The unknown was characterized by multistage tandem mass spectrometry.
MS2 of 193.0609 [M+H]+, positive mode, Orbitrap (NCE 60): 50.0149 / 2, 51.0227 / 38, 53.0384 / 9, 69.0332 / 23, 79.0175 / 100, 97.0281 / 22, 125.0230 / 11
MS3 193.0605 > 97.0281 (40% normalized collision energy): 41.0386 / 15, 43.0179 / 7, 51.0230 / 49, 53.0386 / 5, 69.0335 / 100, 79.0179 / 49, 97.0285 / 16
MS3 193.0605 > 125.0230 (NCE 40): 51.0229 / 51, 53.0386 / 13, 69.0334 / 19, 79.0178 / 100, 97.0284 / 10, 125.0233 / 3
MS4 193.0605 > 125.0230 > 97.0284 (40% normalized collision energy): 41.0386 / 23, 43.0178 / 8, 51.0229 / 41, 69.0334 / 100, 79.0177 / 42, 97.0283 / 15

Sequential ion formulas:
C9H9N2O3+ -(C4H4N2O)-> C5H5O2+
C9H9N2O3+ -(C3H4N2)-> C6H5O3+ -(CO)-> C5H5O2+
Q: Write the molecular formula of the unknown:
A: C9H8N2O3
Q: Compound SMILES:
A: O=C(O)c1ccc(Cn2cccn2)o1
